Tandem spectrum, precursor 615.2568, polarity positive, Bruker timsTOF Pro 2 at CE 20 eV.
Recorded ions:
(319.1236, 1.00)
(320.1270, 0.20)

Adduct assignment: [2M+Na]+. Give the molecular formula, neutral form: C15H18F2N2O2.
